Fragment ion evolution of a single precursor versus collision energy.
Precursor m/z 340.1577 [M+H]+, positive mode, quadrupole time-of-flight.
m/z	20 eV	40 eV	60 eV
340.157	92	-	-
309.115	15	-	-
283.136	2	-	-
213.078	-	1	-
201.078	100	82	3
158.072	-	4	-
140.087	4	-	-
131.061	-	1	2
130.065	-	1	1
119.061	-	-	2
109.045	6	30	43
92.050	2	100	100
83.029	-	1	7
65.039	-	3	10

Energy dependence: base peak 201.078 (C10H9N4O+) at low CE -> 92.050 (C6H6N+) at high CE.
Annotated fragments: 309.115 C17H14FN4O+, 201.078 C10H9N4O+, 109.045 C7H6F+, 92.050 C6H6N+
Which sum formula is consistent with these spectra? C18H18FN5O
Structure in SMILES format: CN(Cc1ccc(F)cc1)C(=O)Nc1cnn(Cc2ccccn2)c1
Compound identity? 1-[(4-fluorophenyl)methyl]-1-methyl-3-{1-[(pyridin-2-yl)methyl]-1H-pyrazol-4-yl}urea
